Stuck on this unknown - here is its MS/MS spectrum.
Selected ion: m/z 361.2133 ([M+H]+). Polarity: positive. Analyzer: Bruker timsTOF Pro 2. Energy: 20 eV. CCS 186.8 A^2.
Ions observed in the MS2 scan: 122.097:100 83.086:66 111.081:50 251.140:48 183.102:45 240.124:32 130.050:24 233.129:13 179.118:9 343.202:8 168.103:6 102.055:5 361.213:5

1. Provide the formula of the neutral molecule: C20H28N2O4
2. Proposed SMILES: Cc1cccc(C)c1NC(=O)CNC(=O)C(C)OC(=O)C1CCCCC1
